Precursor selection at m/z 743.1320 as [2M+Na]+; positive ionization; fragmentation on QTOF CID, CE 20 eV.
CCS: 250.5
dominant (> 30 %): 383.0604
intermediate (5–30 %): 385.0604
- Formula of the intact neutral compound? C13H14F2N4O4S
- What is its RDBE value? 8
